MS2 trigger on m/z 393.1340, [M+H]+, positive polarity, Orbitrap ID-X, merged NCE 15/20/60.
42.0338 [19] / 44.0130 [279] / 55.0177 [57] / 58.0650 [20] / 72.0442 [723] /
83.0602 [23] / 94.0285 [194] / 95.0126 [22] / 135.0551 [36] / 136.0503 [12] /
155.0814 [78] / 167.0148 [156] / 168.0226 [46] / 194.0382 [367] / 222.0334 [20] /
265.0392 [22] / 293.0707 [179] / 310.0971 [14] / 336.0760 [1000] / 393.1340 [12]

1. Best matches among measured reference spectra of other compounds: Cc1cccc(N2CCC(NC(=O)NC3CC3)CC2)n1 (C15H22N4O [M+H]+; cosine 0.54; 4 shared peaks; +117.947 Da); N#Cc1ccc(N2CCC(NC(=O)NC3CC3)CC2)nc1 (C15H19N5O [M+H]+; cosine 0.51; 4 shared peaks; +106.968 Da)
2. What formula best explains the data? C16H20N6O4S
3. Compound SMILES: CC(Sc1nnc(-c2ccco2)n1CCC(N)=O)C(=O)NC(=O)NC1CC1
